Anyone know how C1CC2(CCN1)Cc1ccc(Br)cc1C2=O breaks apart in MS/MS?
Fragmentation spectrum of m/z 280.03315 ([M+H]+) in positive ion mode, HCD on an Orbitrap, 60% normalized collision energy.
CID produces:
280.03346 999 C13H15BrNO+
154.07772 795 C12H10+
278.01776 721
56.04948 570 C3H6N+
130.07774 458 C10H10+
232.99633 311 C12H10Br+
248.99108 305 C12H10BrO+
42.03389 281 C2H4N+
206.98068 219 C10H8Br+
166.07790 209 C13H10+
128.06207 193 C10H8+
170.07282 190 C12H10O+
156.09338 186 C12H12+
262.02280 166 C13H13BrN+
183.10449 129 C13H13N+
249.98648 119 C11H9BrNO+
141.06990 110 C11H9+
153.06998 84 C12H9+
129.06992 76 C10H9+
208.99634 72 C10H10Br+
